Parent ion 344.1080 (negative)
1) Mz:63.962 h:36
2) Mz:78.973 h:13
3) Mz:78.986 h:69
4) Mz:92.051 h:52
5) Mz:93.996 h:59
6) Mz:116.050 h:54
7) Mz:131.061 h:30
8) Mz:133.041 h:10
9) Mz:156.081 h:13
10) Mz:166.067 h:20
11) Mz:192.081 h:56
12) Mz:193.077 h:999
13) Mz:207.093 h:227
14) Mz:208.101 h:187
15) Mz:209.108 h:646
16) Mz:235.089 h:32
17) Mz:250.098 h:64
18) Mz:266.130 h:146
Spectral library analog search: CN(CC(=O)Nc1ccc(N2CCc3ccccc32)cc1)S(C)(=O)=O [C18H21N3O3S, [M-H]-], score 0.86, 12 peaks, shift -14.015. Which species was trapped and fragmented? [M-H]-. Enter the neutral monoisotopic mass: 345.1147. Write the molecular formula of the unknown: C17H19N3O3S. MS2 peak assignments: 266.130 C16H16N3O-; 209.108 C14H13N2-; 207.093 C14H11N2-; 193.077 C13H9N2-; 78.986 CH3O2S-. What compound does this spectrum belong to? N-[4-(2,3-dihydro-1H-indol-1-yl)phenyl]-2-methanesulfonamidoacetamide. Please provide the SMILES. CS(=O)(=O)NCC(=O)Nc1ccc(N2CCc3ccccc32)cc1. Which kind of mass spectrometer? Bruker timsTOF Pro 2. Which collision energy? 60 eV. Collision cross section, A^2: 191.4.
